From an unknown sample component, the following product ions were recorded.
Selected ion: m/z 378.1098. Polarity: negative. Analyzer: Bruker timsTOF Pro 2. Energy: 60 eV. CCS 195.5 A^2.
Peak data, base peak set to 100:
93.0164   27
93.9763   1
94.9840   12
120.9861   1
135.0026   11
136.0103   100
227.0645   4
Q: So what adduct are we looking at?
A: [M-H]-
Q: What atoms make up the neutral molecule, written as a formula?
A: C18H19F2N3O2S
Q: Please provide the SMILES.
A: Cc1nn(Cc2ccccc2)c2sc(C(=O)NCCC(O)C(F)F)cc12
